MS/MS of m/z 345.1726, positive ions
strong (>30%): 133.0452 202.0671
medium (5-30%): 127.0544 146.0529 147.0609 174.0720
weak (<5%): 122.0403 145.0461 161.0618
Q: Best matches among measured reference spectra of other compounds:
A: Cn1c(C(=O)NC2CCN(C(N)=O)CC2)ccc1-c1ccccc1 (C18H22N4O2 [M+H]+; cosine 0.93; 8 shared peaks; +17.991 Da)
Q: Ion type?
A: [M+H]+
Q: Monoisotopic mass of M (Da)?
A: 344.1649
Q: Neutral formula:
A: C18H21FN4O2
Q: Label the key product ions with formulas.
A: 202.0671 C12H9FNO+, 174.0720 C11H9FN+
Q: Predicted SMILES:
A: Cn1c(C(=O)NC2CCN(C(N)=O)CC2)ccc1-c1ccc(F)cc1
Q: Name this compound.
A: 4-[5-(4-fluorophenyl)-1-methyl-1H-pyrrole-2-amido]piperidine-1-carboxamide
Q: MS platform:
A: Bruker timsTOF Pro 2
Q: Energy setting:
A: 60 eV
Q: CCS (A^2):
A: 184.4
